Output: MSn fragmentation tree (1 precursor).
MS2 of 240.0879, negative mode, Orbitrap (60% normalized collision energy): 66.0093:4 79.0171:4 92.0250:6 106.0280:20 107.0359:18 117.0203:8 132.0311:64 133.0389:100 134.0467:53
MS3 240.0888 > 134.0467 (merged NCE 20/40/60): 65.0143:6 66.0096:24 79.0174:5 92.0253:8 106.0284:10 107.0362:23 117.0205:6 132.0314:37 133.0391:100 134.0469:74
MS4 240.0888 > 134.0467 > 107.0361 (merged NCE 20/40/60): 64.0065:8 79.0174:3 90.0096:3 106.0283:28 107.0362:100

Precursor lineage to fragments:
C12H10N5O- -(C7H6O)-> C5H4N5- -(CHN)-> C4H3N4-
Precursor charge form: [M-H]-
Best-fit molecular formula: C12H11N5O
Chemotaxonomic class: Purines and purine derivatives
Structure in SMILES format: Oc1cccc(CNc2ncnc3nc[nH]c23)c1
